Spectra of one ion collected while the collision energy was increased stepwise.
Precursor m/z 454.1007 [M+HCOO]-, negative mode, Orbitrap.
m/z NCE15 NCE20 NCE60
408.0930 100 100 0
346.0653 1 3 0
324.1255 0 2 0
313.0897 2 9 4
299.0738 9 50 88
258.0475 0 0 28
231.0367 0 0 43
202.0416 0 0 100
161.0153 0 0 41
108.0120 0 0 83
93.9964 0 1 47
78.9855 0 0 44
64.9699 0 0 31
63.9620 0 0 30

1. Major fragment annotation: 408.0930 C17H16F2N5O3S-; 108.0120 C2H6NO2S-; 93.9964 CH4NO2S-; 78.9855 CH3O2S-; 64.9699 HO2S-; 63.9620 O2S-
2. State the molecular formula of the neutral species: C17H17F2N5O3S
3. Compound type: Anilides
4. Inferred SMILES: CN1C(N)=NC(C)(c2cc(NC(=O)c3ccc(F)cn3)ccc2F)CS1(=O)=O
5. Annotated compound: Verubecestat
